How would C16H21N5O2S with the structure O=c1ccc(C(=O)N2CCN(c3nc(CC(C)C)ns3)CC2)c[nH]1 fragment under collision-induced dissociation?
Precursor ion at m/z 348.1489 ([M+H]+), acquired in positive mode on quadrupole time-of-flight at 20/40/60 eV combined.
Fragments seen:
94.029 17.9;
101.017 2.1;
117.049 2.4;
122.024 100.0;
127.033 3.4;
143.064 2.8;
144.060 2.2;
184.091 3.5;
191.082 7.2;
227.133 72.7;
348.149 60.5
Collision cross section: 189.2
